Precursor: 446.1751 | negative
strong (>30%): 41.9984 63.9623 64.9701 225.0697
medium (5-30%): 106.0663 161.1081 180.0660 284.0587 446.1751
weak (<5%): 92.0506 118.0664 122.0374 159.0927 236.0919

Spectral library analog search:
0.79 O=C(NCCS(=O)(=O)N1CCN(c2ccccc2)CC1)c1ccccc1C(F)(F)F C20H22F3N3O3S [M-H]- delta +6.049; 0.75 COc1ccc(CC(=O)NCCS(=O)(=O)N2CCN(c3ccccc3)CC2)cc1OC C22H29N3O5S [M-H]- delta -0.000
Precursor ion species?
[M-H]-
Neutral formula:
C22H29N3O5S
What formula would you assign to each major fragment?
225.0697 C10H13N2O2S-, 106.0663 C7H8N-, 64.9701 HO2S-, 63.9623 O2S-, 41.9984 CNO-
Give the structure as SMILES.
COc1cc(OC)cc(C(=O)NCCCS(=O)(=O)N2CCN(c3ccccc3)CC2)c1
Instrument:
Orbitrap ID-X, MSn scans merged into one pseudo-MS2
Which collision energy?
stepped or merged NCE 20/30/40/60
